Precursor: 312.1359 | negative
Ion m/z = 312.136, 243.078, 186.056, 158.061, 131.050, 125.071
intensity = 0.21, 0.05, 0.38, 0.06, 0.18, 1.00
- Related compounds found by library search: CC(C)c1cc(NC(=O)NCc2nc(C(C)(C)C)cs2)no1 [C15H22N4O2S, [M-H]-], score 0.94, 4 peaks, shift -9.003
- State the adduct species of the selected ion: [M-H]-
- Which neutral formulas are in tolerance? C10H19N9OS (-0.5 ppm), C11H25Cl2N5O (-1.4 ppm), C17H19N3O3 (+1.7 ppm), C15H24NO4P (-3.6 ppm), C15H18F3N3O (+9.5 ppm); 35 CHNOPSFCl formulas within 10 ppm
- Give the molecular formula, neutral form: C17H19N3O3
- Composition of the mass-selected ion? C17H18N3O3-
- Determine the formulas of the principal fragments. 243.078 C13H11N2O3-; 186.056 C11H8NO2-; 158.061 C10H8NO-; 131.050 C9H7O-; 125.071 C6H9N2O-
- What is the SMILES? Cc1c(CNC(=O)N2CC(=O)N(C3CC3)C2)oc2ccccc12
- Which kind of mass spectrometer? Bruker timsTOF Pro 2
- Which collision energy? 20/40/60 eV combined
- CCS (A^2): 181.8
